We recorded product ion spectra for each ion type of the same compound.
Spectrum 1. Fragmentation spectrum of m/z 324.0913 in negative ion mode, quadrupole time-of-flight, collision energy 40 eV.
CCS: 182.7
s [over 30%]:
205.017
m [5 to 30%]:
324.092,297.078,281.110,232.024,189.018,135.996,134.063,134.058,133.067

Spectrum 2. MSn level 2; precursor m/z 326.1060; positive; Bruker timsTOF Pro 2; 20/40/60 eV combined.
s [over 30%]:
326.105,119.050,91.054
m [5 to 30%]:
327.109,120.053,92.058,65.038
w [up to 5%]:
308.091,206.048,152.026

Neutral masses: 325.0986 from 324.0913 as [M-H]-; 325.0987 from 326.1060 as [M+H]+.
State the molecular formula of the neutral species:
C18H16ClN3O
Determine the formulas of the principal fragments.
from the [M-H]- precursor, 205.017 C10H6ClN2O-
Enter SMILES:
Cc1ccccc1C(=O)Nc1cnn(-c2ccc(Cl)cc2)c1C
